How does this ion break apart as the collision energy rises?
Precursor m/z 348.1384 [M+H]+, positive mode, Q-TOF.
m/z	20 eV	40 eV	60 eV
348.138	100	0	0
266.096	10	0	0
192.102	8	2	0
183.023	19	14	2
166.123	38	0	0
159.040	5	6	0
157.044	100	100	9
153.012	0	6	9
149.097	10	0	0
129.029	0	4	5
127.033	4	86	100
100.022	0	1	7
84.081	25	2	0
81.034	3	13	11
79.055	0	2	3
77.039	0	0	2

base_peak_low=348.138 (C17H22N3O3S+); base_peak_high=127.033 (C5H7N2S+)
Fragments	266.096 C12H16N3O2S+, 166.123 C10H16NO+, 157.044 C6H9N2OS+, 149.097 C10H13O+, 127.033 C5H7N2S+, 84.081 C5H10N+, 81.034 C5H5O+
Formula	C17H21N3O3S
Smiles	c1coc(C2CCCCCN2C(=O)Nc2nc3c(s2)COCC3)c1
